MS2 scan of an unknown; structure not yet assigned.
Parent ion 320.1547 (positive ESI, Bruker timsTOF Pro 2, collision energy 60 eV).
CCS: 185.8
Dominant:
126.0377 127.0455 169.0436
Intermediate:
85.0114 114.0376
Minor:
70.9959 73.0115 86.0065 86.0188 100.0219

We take [M+H]+, so the intact neutral weighs 320.1547 - 1.0073 = 319.1474 Da.
32 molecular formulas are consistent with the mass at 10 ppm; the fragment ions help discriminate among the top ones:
C12H22FN5O2S -1.3 ppm, 92%
C15H21N5OS +2.3 ppm, 92%
C13H26N3O2PS -2.9 ppm, 92%
C14H26ClN3OS -3.4 ppm, 92%
C12H25N5OS2 -8.2 ppm, 92%
NOTE: C15H21N5OS and C12H25N5OS2 tie on coverage -> reporting C15H21N5OS (+2.3 ppm, RDBE 8)
Annotated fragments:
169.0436 C7H9N2OS+, loss of C8H13N3
127.0455 C6H9NS+, loss of C9H13N4O
126.0377 C6H8NS+, loss of C9H14N4O
114.0376 C5H8NS+, loss of C10H14N4O
Assign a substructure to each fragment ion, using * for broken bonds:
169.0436 *C(=O)NCc1sc(C)nc1C
127.0455 *Cc1sc(C)nc1C
126.0377 *Cc1sc(C)nc1C
114.0376 *c1sc(C)nc1C
The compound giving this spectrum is 3-[1-(1-cyclopropylethyl)-1H-pyrazol-4-yl]-1-[(2,4-dimethyl-1,3-thiazol-5-yl)methyl]urea, C15H21N5OS, SMILES Cc1nc(C)c(CNC(=O)Nc2cnn(C(C)C3CC3)c2)s1.
